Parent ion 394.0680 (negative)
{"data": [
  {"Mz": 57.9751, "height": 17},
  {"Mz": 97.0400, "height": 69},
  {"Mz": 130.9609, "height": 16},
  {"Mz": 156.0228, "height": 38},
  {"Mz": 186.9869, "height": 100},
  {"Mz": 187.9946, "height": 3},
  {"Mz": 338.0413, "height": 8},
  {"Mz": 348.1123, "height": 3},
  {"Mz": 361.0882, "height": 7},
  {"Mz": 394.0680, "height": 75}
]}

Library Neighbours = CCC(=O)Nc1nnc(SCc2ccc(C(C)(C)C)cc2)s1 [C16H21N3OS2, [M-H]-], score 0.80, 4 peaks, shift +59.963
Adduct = [M-H]-
Candidate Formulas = C19H19ClFNO3S (-1.4 ppm), C20H17N3O2S2 (-2.4 ppm), C15H20F2NO5PS (-3.8 ppm), C17H18NO8P (-4.4 ppm), C23H10F5N (+4.9 ppm); 93 CHNOPSFCl formulas within 5 ppm
Formula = C20H17N3O2S2
Fragments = 338.0413 C17H12N3OS2-, 187.9946 C5H6N3OS2-, 156.0228 C5H6N3OS-, 130.9609 C2HN3S2-
Smiles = CCC(=O)Nc1nnc(SCC(=O)c2ccc3c(c2)Cc2ccccc2-3)s1
Instrument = Orbitrap ID-X
Collision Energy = 20% (normalized)
